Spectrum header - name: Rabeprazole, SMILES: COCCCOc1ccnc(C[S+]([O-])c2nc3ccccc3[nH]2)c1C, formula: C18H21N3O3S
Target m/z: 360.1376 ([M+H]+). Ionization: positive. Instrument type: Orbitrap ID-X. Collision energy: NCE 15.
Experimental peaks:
242.0841   100 = C11H16NO3S+, 195.1249   34 = C11H17NO2+, 210.1121   3, 360.1374   2 = C18H22N3O3S+, 119.0600   2 = C7H7N2+
